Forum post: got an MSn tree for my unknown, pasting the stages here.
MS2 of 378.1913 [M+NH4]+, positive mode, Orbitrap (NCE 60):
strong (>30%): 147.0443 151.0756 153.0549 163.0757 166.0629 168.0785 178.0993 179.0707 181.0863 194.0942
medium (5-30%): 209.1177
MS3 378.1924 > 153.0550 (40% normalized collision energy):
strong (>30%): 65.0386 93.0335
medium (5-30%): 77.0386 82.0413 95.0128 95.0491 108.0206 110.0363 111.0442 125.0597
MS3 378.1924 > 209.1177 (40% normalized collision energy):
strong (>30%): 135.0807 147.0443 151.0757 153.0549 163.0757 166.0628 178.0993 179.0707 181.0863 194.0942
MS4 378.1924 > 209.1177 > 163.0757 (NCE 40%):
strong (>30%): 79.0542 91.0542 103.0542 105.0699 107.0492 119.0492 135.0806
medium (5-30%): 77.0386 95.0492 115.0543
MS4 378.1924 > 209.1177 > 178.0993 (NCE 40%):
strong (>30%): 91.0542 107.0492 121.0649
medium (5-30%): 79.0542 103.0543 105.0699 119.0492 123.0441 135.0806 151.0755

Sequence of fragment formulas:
C20H28NO6+ -(C12H19NO3)-> C8H9O3+
C20H28NO6+ -(C8H11NO3)-> C12H17O3+ -(C2H6O)-> C10H11O2+
C20H28NO6+ -(C8H11NO3)-> C12H17O3+ -(CH3O)-> C11H14O2+
{"formula": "C20H24O6", "class": "Phenylpropanes", "smiles": "COc1cc(C=O)ccc1OC(C)Cc1cc(OC)c(OC)c(OC)c1", "name": "3-methoxy-4-[1-(3,4,5-trimethoxyphenyl)propan-2-yloxy]benzaldehyde"}
